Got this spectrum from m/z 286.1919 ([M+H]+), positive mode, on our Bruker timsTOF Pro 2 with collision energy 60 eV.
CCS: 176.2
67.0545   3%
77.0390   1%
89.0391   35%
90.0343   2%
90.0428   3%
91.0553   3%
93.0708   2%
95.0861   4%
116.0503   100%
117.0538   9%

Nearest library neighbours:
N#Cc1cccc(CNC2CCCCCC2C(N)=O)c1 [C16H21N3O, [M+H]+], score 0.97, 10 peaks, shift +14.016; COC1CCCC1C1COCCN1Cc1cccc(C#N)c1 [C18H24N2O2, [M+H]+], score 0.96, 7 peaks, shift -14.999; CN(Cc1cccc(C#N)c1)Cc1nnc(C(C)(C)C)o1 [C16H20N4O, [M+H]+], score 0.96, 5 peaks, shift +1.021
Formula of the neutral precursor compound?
C17H23N3O
Q: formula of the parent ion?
C17H24N3O+
Fragment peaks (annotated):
116.0503 C8H6N+, 95.0861 C7H11+, 91.0553 C7H7+, 89.0391 C7H5+, 67.0545 C5H7+
Candidate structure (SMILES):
N#Cc1ccc(CNC(CC(N)=O)C2CCCCC2)cc1
